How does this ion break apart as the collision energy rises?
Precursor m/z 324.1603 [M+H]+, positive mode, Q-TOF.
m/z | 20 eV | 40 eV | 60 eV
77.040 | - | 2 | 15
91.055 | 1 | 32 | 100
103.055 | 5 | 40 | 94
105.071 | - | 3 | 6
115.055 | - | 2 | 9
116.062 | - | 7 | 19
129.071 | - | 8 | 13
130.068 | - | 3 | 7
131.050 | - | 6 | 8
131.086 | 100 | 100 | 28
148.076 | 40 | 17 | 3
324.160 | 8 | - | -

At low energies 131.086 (C10H11+) dominates the spectrum; 91.055 (C7H7+) does so at high energies.
{"fragments": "148.076 C9H10NO+, 131.086 C10H11+, 129.071 C10H9+, 116.062 C9H8+, 103.055 C8H7+, 91.055 C7H7+, 77.040 C6H5+", "formula": "C20H21NO3", "smiles": "O=C(O)c1ccccc1CCNC(=O)C1(c2ccccc2)CCC1", "name": "2-{2-[(1-phenylcyclobutyl)formamido]ethyl}benzoic acid"}
